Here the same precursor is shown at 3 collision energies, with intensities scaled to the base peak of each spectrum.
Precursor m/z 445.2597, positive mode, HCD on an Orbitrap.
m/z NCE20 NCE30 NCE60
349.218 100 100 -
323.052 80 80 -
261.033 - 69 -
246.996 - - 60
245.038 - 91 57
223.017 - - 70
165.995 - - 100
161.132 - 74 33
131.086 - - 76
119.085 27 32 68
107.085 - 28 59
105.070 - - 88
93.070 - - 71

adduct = [M+H]+
formula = C26H36O6
np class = Terpenoids / Steroids
name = Bufotalin
smiles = CC(=O)OC1CC2(O)C3CCC4CC(O)CCC4(C)C3CCC2(C)C1c1ccc(=O)oc1
main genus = Bufo
